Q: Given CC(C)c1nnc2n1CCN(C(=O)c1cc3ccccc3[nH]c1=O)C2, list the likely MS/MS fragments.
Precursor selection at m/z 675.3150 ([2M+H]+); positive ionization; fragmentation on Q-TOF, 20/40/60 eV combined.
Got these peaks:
mass 338.1620 | ab 100 | label C18H20N5O2+; mass 320.1528 | ab 4 | label C18H18N5O+; mass 172.0398 | ab 15 | label C10H6NO2+; mass 167.1293 | ab 12 | label C8H15N4+
Ion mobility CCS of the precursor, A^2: 242.7
